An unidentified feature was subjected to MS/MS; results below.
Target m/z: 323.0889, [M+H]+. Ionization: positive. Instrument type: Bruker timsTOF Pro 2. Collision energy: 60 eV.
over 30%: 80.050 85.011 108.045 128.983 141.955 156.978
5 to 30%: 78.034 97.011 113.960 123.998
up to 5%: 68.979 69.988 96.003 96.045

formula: C15H18N2O2S2
smiles: CCCOc1ncccc1CNC(=O)c1sccc1SC
name: 3-(methylsulfanyl)-N-[(2-propoxypyridin-3-yl)methyl]thiophene-2-carboxamide
